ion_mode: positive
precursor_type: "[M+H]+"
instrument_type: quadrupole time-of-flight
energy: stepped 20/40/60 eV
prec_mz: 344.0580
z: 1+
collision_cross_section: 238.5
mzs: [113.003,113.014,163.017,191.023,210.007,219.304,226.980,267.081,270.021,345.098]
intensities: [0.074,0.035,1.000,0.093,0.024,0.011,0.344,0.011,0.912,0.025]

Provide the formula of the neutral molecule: C12H13F4NO4S. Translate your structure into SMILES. CCOC(=O)CN(C)S(=O)(=O)c1ccc(F)c(C(F)(F)F)c1.
